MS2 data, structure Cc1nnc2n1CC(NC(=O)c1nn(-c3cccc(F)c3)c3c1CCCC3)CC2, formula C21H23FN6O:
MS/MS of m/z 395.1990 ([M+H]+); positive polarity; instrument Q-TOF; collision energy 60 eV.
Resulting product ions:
95.0297 : 0.09 "C6H4F+"
97.0640 : 0.03
122.0405 : 0.08
136.0874 : 0.11 "C7H10N3+"
146.0405 : 0.02
148.0563 : 0.08
161.0542 : 0.04
173.0518 : 0.14 "C10H6FN2+"
174.0636 : 0.03
187.0685 : 0.03 "C11H8FN2+"
188.0871 : 0.04
200.0728 : 0.06
215.0624 : 0.05 "C12H8FN2O+"
215.0986 : 0.03 "C13H12FN2+"
242.1099 : 0.03 "C14H13FN3+"
243.0933 : 1.00 "C14H12FN2O+"
